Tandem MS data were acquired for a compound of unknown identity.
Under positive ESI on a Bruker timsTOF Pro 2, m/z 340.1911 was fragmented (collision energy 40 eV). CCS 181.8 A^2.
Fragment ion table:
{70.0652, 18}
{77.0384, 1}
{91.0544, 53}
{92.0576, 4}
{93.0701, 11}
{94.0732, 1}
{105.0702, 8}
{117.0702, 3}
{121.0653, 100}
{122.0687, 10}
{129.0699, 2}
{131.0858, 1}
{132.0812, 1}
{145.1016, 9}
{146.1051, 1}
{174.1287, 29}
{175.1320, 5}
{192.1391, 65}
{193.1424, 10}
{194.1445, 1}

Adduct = [M+H]+
Precursor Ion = C21H26NO3+
Diagnostic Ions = 91.0544 = benzyl/tropylium
Formula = C21H25NO3
Groups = amide; alcohol; methoxy; benzene ring; piperidine
Smiles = COc1ccccc1CC(=O)N1CCC(c2ccccc2)C(CO)C1
